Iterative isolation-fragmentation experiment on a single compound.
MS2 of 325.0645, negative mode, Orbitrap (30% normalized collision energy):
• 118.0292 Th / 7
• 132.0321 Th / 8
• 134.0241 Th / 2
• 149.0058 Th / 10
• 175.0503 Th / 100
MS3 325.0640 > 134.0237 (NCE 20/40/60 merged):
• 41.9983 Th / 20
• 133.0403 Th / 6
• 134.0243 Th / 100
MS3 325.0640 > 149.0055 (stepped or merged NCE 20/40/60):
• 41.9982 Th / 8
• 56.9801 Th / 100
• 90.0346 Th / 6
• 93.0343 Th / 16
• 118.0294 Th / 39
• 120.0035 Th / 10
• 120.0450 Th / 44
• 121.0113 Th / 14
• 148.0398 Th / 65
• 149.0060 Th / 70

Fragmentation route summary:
C17H13N2O3S- -(C9H8N2O2)-> C8H5OS-
- Give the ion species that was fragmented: [M-H]-
- MolecularFormula: C17H14N2O3S
- What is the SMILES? OC(CNc1nc2ccccc2o1)c1ccc(-c2ccco2)s1
